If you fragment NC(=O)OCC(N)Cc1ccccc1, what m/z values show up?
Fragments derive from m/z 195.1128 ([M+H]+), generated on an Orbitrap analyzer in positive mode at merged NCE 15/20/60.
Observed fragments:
<mass_to_charge>65.0384 91.0540 115.0541 117.0697 134.0963 178.0865 195.1132</mass_to_charge>
<y>3 100 11 49 44 5 11</y>
<label>"" "C7H7+" "C9H7+" "C9H9+" "C9H12N+" "C10H12NO2+" "C10H15N2O2+"</label>
